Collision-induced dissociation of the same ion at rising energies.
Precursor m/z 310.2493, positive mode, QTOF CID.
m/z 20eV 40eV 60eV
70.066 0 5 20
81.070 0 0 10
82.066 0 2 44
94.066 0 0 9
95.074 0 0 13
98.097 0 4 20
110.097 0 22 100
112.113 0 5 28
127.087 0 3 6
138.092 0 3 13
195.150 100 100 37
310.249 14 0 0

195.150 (C11H19N2O+) dominates at low energy and 110.097 (C7H12N+) at high energy.
ADDUCT: [M+H]+
FRAGMENTS: 195.150 C11H19N2O+; 138.092 C8H12NO+; 112.113 C7H14N+; 110.097 C7H12N+; 98.097 C6H12N+; 95.074 C6H9N+; 82.066 C5H8N+; 70.066 C4H8N+
FORMULA: C17H31N3O2
SMILES: C(C1CCN(CC(=O)NCC=C)CC1)N1CC(C)OC(C)C1
